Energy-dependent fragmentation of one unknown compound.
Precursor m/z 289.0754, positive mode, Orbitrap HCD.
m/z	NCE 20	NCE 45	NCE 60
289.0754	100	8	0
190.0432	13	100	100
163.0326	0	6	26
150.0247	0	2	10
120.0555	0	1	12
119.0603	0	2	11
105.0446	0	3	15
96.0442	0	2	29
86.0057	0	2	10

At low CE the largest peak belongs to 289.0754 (C13H13N4O2S+); by high CE, 190.0432 (C9H8N3S+) is largest.
Precursor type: [M+H]+
What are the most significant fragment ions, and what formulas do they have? 190.0432 C9H8N3S+, 150.0247 C7H6N2S+, 96.0442 C5H6NO+
Anyone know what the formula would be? C13H12N4O2S
SMILES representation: c1cccc(Nc2nc(CN3C(=O)CCC3=O)cs2)n1
